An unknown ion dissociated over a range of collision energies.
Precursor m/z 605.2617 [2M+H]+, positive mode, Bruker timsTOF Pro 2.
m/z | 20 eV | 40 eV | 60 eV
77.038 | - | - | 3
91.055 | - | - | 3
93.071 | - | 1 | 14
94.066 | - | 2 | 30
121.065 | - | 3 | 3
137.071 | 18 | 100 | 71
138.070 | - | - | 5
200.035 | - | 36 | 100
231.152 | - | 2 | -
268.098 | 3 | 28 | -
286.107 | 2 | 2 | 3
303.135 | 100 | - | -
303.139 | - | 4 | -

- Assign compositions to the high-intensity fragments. 303.135 C16H19N2O4+; 268.098 C16H14NO3+; 137.071 C7H9N2O+; 94.066 C6H8N+; 93.071 C7H9+
- Give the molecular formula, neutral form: C16H18N2O4
- Structure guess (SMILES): NC(=O)c1cccc(NC(=O)C2(C(=O)O)CC3(CCC3)C2)c1
